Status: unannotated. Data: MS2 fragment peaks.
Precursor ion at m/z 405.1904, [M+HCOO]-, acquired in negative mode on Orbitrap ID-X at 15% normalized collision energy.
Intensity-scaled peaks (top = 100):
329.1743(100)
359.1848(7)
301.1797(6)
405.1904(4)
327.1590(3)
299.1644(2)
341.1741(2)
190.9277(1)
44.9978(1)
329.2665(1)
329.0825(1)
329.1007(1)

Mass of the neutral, [M+HCOO]- basis: 405.1904 - 44.9982 = 360.1922 Da
Candidates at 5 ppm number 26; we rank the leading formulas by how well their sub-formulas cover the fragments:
C16H29ClN4O3 -1.7 ppm, 97%
C11H26F2N6O5 -3.0 ppm, 97%
C21H28O5 -4.1 ppm, 97%
Tied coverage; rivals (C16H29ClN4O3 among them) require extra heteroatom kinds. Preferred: C21H28O5, -4.1 ppm, RDBE 8.
Breaking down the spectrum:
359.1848 C21H27O5-, loss of formic acid from the adduct (CH2O2)
329.1743 C20H25O4-, loss of C2H4O3
327.1590 C20H23O4-, loss of C2H6O3
301.1797 C19H25O3-, loss of C3H4O4
Substructure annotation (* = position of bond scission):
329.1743 *C(=O)C1(O)CCC2C3CCC4=CC(=O)CCC4(C)C3C(=O)CC21C
327.1590 *C(=O)C1(O)CCC2C3CCC4=CC(=O)CCC4(C)C3C(=O)CC21C
301.1797 *C1(O)CCC2C3CCC4=CC(=O)CCC4(C)C3C(=O)CC21C
Here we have cortisone, C21H28O5, whose SMILES is CC12CCC(=O)C=C1CCC1C2C(=O)CC2(C)C1CCC2(O)C(=O)CO.
Note: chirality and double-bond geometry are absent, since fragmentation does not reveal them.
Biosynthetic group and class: Terpenoids; Steroids; Pregnane steroids
The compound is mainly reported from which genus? Homo
